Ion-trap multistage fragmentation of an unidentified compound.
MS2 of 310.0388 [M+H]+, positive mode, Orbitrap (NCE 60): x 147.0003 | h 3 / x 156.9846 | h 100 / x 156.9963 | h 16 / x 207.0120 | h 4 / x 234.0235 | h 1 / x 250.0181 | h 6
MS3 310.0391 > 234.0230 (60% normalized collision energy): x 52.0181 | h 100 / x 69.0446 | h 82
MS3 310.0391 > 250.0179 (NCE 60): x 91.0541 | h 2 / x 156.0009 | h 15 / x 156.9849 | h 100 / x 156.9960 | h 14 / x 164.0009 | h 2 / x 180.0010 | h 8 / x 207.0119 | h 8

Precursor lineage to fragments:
C13H10ClFN3O3+ -(C2H4O3)-> C11H6ClFN3+
C13H10ClFN3O3+ -(C2H4O2)-> C11H6ClFN3O+
FORMULA	C13H9ClFN3O3
SMILES	COC(=O)c1nccnc1NC(=O)c1cc(Cl)ccc1F
NAME	methyl 3-(5-chloro-2-fluorobenzamido)pyrazine-2-carboxylate
